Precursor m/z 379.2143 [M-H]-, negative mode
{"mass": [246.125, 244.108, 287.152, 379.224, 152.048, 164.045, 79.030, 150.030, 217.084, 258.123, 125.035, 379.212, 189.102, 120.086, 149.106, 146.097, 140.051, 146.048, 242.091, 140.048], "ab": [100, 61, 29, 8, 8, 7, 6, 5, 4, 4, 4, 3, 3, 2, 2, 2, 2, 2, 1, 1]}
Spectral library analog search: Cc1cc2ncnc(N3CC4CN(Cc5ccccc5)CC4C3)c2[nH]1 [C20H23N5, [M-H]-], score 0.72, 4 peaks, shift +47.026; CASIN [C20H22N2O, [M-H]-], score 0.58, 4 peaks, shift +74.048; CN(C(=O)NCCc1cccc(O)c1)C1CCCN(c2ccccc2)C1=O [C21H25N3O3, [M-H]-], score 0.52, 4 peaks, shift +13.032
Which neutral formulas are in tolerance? C22H28N4O2 (+0.9 ppm), C22H36OS2 (+2.2 ppm), C20H27F3N4 (+7.4 ppm), C19H38ClO3P (-8.2 ppm), C12H32N10S2 (-9.7 ppm); 43 CHNOPSFCl formulas within 10 ppm
From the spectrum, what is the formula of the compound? C22H28N4O2
Q: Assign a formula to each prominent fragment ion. 287.152 C15H19N4O2-, 246.125 C13H16N3O2-, 244.108 C13H14N3O2-, 164.045 C7H6N3O2-, 79.030 C4H3N2-
Neutral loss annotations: C7H8 (toluene) to 287.152
Deduced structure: N1(c2cc(=O)n(C)c(=O)[nH]2)CC23CCCCC2(CN(Cc2ccccc2)C3)C1
MS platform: Bruker timsTOF Pro 2
Which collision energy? 60 eV
Collision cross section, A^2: 205.8
